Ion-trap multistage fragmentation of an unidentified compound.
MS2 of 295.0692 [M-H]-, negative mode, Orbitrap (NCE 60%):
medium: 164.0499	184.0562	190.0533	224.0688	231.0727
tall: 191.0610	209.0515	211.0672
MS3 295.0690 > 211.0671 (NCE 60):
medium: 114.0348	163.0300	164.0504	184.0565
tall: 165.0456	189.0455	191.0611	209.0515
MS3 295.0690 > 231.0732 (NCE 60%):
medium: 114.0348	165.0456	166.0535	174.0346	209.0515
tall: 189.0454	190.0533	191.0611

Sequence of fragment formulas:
C14H10F3N2O2- -(CH2F2O2)-> C13H8FN2-
C14H10F3N2O2- -(CHFO2)-> C13H9F2N2-
formula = C14H11F3N2O2
name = Flunixin
smiles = Cc1c(Nc2ncccc2C(=O)O)cccc1C(F)(F)F
